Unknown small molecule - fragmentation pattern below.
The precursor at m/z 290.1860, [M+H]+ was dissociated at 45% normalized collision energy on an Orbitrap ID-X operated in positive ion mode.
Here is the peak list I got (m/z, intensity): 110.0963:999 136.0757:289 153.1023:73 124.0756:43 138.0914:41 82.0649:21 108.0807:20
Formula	C16H23N3O2
Smiles	n1ccc(CCNC(=O)C23CCCC2NCC3)cc1OC
